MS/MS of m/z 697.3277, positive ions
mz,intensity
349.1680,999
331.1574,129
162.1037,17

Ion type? [2M+H]+. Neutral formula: C17H21FN4O3. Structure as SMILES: Cn1cnnc1C1CC(O)C(CNC(=O)COc2ccccc2F)C1. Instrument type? Bruker timsTOF Pro 2. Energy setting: 40 eV. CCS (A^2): 252.4.
